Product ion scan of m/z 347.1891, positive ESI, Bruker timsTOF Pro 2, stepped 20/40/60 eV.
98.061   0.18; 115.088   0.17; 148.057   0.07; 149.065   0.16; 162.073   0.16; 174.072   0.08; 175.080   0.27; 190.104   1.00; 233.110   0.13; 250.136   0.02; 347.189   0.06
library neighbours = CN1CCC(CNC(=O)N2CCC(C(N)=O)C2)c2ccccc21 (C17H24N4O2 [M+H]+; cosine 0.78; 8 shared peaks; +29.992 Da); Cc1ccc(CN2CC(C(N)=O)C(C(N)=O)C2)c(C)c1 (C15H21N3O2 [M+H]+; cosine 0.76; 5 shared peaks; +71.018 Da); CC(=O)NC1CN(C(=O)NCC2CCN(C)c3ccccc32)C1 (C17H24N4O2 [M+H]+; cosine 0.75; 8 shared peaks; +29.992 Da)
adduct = [M+H]+
candidate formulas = C17H30O5S (+1.2 ppm), C17H28ClFN2O2 (-1.5 ppm), C10H25ClF2N8O (+3.0 ppm), C18H23FN4O2 (+3.8 ppm), C18H31FOS2 (+5.2 ppm); 43 CHNOPSFCl formulas within 10 ppm
formula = C18H23FN4O2
fragments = 233.110 C13H14FN2O+, 190.104 C12H13FN+, 175.080 C11H10FN+, 174.072 C11H9FN+, 162.073 C10H9FN+, 149.065 C9H8FN+, 115.088 C5H11N2O+, 98.061 C5H8NO+
groups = lactam, urea, benzene ring, indole, aryl fluoride
smiles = CC(Cc1cn(C)c2ccc(F)cc12)NC(=O)NC1CC(=O)N(C)C1
